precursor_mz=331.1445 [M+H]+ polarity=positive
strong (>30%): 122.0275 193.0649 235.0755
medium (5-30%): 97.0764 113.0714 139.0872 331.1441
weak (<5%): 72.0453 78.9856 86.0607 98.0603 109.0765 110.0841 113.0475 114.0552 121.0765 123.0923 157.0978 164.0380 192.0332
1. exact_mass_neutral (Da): 330.1362
2. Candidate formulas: C13H19F5N2O2 (+1.7 ppm), C11H27N2O5PS (-1.8 ppm), C13H22N4O4S (+3.2 ppm), C15H29Cl2FS (+6.4 ppm), C14H23N2O5P (+8.4 ppm); 60 CHNOPSFCl formulas within 10 ppm
3. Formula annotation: C13H22N4O4S
4. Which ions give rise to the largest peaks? 235.0755 C8H15N2O4S+; 193.0649 C6H13N2O3S+; 192.0332 C6H10NO4S+; 139.0872 C7H11N2O+; 122.0275 C3H8NO2S+; 113.0714 C5H9N2O+; 97.0764 C5H9N2+; 86.0607 C4H8NO+
5. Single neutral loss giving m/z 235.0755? C5H8N2
6. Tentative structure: C1(c2c(C)n[nH]c2C)COCCN1C(=O)CN(C)S(C)(=O)=O
7. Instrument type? Bruker timsTOF Pro 2
8. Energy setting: stepped 20/40/60 eV
